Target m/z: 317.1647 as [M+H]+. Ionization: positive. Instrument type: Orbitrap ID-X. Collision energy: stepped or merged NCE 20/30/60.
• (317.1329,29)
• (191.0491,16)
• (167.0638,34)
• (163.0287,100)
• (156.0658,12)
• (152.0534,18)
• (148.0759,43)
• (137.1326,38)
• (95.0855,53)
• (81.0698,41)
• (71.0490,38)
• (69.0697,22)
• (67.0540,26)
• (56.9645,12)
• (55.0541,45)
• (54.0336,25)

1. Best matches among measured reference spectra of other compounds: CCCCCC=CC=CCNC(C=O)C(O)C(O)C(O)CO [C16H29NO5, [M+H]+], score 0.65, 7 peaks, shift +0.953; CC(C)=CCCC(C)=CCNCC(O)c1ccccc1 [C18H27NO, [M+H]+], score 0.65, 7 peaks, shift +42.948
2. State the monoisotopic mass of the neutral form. 316.1569
3. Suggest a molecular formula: C13H24N4O3S
4. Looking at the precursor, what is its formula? C13H25N4O3S+
5. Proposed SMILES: CCC(CC)C1CC(NS(=O)(=O)c2cn(C)nn2)CCO1
